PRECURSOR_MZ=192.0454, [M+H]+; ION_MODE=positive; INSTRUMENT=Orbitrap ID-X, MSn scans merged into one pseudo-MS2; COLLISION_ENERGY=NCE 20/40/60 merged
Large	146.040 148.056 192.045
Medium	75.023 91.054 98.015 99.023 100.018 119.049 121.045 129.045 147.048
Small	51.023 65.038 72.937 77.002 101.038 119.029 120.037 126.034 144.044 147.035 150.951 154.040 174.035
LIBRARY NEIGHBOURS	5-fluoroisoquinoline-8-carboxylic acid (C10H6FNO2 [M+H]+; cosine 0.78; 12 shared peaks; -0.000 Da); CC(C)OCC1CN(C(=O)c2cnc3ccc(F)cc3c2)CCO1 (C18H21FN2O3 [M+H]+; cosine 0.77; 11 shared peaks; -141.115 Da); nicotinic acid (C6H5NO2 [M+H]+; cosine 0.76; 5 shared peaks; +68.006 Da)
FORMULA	C10H6FNO2
SMILES	O=C(O)c1cc(F)cc2ccncc12
NAME	6-fluoroisoquinoline-8-carboxylic acid
